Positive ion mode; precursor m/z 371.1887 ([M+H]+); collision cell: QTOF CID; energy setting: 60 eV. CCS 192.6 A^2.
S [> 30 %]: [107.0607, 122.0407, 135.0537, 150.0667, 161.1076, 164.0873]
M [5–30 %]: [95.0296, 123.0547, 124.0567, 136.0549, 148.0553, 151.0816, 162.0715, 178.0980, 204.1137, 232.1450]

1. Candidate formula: C20H23FN4O2
2. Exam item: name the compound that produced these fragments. 3-{3-ethyl-4-oxo-3H,4H,5H,6H,7H,8H-pyrido[3,4-d]pyrimidin-7-yl}-1-(3-fluorophenyl)piperidin-2-one
3. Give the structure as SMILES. CCn1cnc2c(c1=O)CCN(C1CCCN(c3cccc(F)c3)C1=O)C2
